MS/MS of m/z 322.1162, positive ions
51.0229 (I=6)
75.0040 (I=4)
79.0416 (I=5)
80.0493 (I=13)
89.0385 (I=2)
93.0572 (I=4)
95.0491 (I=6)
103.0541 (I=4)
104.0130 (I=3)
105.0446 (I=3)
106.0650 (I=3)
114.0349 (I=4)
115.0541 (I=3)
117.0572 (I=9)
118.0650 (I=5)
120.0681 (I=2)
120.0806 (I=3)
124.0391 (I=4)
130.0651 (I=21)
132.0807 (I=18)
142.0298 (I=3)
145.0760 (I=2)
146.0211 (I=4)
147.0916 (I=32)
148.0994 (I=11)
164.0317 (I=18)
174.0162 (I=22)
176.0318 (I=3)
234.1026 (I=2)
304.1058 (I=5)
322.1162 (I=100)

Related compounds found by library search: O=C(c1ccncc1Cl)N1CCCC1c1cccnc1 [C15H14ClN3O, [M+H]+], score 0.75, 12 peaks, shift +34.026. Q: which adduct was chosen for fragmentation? [M+H]+. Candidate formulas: C16H14F3N3O (+0.1 ppm), C14H11N9O (+0.8 ppm), C10H16FN5O6 (+1.4 ppm), C13H21ClFN3OS (+3.5 ppm); 28 CHNOPSFCl formulas within 5 ppm. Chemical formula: C16H14F3N3O. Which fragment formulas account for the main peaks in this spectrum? 174.0162 C7H3F3NO+; 147.0916 C9H11N2+; 130.0651 C9H8N+. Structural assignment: O=C(c1ccc(C(F)(F)F)nc1)N1CCCC1c1cccnc1. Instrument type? Orbitrap ID-X, MSn scans merged into one pseudo-MS2. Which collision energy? NCE 20/40/45/60 merged.
